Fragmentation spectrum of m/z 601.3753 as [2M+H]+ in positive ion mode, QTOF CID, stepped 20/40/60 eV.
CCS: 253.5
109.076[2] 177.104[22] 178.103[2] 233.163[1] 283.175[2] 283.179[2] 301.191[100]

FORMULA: C18H24N2O2
FRAGMENTS: 301.191 C18H25N2O2+, 177.104 C10H13N2O+
GROUPS: amide, benzene ring
SMILES: O=C(CC1CCCCC1)Nc1cccc(NC(=O)C2CC2)c1
